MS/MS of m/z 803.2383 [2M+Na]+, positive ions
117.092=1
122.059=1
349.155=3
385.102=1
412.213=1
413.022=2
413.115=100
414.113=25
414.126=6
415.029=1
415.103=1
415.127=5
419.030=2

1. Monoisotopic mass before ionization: 390.1249
2. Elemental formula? C19H22N2O5S
3. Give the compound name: N-(4-methoxyphenyl)-2-methyl-5-(morpholine-4-carbonyl)benzene-1-sulfonamide
4. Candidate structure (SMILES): COc1ccc(NS(=O)(=O)c2cc(C(=O)N3CCOCC3)ccc2C)cc1
5. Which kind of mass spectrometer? Bruker timsTOF Pro 2
6. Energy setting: stepped 20/40/60 eV
7. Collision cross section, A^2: 267.7
